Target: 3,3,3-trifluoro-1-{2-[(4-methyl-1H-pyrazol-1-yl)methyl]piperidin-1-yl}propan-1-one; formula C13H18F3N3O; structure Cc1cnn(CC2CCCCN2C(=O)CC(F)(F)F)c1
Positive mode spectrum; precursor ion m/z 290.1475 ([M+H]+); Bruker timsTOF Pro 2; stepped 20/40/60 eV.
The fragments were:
70.0654:2
81.0701:3
98.0967:29
111.0054:6
124.0371:2
208.0951:100
290.1479:4
